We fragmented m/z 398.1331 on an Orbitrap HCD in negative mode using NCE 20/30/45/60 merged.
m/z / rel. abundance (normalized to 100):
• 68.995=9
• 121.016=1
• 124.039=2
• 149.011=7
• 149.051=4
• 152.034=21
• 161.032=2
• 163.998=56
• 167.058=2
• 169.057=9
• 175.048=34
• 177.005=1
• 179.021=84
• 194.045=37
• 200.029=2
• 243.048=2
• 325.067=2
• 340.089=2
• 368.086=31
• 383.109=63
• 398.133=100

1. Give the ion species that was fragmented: [M-H]-
2. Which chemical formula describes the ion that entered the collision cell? C18H19F3N3O4-
3. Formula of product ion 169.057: C8H7F2N2-
4. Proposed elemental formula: C18H20F3N3O4
5. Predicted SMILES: COc1cc(NC(=O)Cn2nc(C(F)(F)F)c3c2CCC3)cc(OC)c1OC
